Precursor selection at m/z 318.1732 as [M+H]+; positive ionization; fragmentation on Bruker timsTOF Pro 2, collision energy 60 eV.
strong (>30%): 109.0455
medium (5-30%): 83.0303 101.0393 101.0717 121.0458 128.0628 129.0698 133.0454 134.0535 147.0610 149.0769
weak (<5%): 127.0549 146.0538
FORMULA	C16H20FN5O
GROUPS	urea, benzene ring, aryl fluoride
SMILES	CC(Cn1cncn1)NC(=O)NCC1(c2cccc(F)c2)CC1
